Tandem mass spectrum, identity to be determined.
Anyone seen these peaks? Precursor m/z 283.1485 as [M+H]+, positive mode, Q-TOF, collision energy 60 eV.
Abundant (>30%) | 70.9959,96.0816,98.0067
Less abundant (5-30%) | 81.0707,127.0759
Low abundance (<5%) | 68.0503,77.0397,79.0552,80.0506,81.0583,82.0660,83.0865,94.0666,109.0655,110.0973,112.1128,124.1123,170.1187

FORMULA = C14H22N2O2S
SMILES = CCOC(=O)C1(C(C)C)CCN(Cc2cscn2)C1
